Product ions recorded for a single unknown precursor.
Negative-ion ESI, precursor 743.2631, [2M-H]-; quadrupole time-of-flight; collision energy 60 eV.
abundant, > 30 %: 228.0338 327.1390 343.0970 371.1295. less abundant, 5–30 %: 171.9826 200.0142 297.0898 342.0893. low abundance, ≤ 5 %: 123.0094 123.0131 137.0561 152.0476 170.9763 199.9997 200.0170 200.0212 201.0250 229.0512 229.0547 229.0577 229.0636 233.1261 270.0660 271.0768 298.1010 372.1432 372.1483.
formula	C16H24N2O6S
name	2-[4-(3,4-diethoxybenzenesulfonyl)piperazin-1-yl]acetic acid
smiles	CCOc1ccc(S(=O)(=O)N2CCN(CC(=O)O)CC2)cc1OCC
